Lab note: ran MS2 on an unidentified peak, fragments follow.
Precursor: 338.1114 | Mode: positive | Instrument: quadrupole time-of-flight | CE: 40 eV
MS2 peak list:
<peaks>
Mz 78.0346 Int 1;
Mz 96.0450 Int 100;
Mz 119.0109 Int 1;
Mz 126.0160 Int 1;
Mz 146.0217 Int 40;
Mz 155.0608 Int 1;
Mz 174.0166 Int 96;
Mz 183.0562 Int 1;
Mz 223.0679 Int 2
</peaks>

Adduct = [M+H]+
Neutral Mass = 337.1038
Precursor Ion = C16H15F3N3O2+
Fragments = 174.0166 C7H3F3NO+; 146.0217 C6H3F3N+
Formula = C16H14F3N3O2
Rdbe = 10
Groups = amide, pyridine, pyrrolidine, trifluoromethyl
Smiles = O=C(c1ccncc1C(F)(F)F)N1CCC(Oc2ccncc2)C1
Name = 4-[(3R)-3-(pyridin-4-yloxy)pyrrolidine-1-carbonyl]-3-(trifluoromethyl)pyridine
